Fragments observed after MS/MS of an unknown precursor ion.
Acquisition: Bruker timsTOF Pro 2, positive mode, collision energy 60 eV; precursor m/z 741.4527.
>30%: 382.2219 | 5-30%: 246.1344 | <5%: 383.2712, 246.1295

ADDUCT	[2M+Na]+
FORMULA	C19H29N5O2
SMILES	COC1CC(CNC(=O)C=C2CCC(C)CC2)N(c2cc(N)ncn2)C1
